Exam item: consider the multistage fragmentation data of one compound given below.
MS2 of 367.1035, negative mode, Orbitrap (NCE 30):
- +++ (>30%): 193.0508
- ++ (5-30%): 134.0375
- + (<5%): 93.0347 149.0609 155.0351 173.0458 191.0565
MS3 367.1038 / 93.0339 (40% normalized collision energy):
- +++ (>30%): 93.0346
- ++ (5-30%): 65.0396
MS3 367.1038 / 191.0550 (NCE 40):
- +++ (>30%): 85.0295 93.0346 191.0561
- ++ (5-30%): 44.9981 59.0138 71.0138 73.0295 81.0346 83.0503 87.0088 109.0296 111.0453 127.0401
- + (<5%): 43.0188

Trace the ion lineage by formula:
C17H19O9-, minus C11H14O8 gives C6H5O-
C17H19O9-, minus C10H8O3 gives C7H11O6-
Determine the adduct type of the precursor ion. [M-H]-
What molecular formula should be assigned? C17H20O9
Translate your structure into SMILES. O(C)c1cc(C=CC(=O)OC2CC(O)(C(=O)O)CC(O)C2O)ccc1O
Name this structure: 3-Feruloylquinic acid
